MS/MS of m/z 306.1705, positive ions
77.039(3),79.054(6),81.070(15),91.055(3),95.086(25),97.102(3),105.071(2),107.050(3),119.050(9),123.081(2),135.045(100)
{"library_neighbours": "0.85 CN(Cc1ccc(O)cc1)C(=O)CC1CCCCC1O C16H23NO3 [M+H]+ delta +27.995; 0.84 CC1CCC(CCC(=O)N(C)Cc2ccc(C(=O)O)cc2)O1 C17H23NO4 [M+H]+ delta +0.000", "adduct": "[M+H]+", "candidate_formulas": "C17H23NO4 (+1.7 ppm), C15H28FNS2 (-4.9 ppm), C15H22F3NO2 (+9.7 ppm); 18 CHNOPSFCl formulas within 10 ppm", "formula": "C17H23NO4", "fragments": "135.045 C8H7O2+, 119.050 C8H7O+, 97.102 C7H13+, 95.086 C7H11+, 81.070 C6H9+, 79.054 C6H7+, 77.039 C6H5+", "diagnostic_ions": "91.055 = benzyl/tropylium; 77.039 = phenyl", "smiles": "COC1CCCC(CC(=O)NCc2cccc(C(=O)O)c2)C1", "name": "3-{[2-(3-methoxycyclohexyl)acetamido]methyl}benzoic acid", "instrument": "Bruker timsTOF Pro 2", "collision_energy": "40 eV", "ccs": "175.9"}
